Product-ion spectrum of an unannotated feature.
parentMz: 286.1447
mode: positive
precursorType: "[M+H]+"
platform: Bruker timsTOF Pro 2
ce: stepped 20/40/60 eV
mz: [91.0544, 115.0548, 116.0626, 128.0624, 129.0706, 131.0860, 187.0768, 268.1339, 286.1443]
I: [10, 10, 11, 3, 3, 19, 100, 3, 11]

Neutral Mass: 285.1365
Precursor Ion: C17H20NO3+
Fragments: 187.0768 C12H11O2+, 131.0860 C10H11+, 129.0706 C10H9+, 116.0626 C9H8+, 115.0548 C9H7+
Formula: C17H19NO3
Rdbe: 9
Groups: amide; alcohol; benzene ring; furan; alkyne
Smiles: C#CCC(CO)NC(=O)c1oc2c(C)ccc(C)c2c1C
Name: N-(1-hydroxypent-4-yn-2-yl)-3,4,7-trimethyl-1-benzofuran-2-carboxamide
